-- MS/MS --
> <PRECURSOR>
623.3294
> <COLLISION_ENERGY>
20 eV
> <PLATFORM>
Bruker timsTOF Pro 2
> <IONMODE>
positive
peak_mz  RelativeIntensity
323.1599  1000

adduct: [2M+Na]+
formula: C15H20N6O
precursor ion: C30H40N12NaO2+
fragments: 323.1599 C15H20N6NaO+
